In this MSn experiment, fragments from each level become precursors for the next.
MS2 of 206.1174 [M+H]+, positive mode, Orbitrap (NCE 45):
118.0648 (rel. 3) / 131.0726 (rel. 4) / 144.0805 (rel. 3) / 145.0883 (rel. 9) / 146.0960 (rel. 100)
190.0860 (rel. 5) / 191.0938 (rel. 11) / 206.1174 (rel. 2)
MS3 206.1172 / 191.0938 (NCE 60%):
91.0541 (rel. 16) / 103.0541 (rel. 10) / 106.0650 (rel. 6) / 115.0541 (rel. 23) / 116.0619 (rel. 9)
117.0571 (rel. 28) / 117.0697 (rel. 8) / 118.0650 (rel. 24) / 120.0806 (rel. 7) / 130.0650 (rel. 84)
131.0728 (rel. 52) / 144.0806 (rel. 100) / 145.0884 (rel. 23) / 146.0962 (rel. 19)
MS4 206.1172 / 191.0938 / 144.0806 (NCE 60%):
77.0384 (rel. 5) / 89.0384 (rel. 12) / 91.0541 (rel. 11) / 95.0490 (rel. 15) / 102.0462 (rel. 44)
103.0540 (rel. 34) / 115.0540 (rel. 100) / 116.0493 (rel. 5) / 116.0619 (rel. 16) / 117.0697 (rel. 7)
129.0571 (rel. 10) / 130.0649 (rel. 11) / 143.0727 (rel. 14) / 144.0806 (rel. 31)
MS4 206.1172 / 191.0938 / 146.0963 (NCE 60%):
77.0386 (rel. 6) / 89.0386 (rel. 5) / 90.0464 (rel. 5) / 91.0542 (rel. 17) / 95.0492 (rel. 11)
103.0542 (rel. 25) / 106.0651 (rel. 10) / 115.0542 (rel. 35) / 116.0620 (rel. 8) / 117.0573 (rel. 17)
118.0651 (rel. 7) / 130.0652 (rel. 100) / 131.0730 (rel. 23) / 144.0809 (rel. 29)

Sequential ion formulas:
C12H16NO2+, minus CH3 gives C11H13NO2+, minus CH3O2 gives C10H10N+
C12H16NO2+, minus CH3 gives C11H13NO2+, minus CHO2 gives C10H12N+
Formula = C12H15NO2
Smiles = CN(C)c1ccc(C2(C(=O)O)CC2)cc1
